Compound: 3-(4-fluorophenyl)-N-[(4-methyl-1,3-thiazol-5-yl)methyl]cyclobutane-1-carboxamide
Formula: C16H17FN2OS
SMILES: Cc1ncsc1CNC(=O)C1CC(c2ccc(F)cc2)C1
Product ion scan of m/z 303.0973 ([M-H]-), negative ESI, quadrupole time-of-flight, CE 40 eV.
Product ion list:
{"mz": [70.0291, 70.9959, 98.0071, 149.0778, 154.0326, 175.0569, 192.0832],
 "height": [7, 75, 38, 15, 4, 15, 100],
 "assignment": ["C3H4NO-", "", "C4H4NS-", "C10H10F-", "C7H8NOS-", "C11H8FO-", "C11H11FNO-"]}
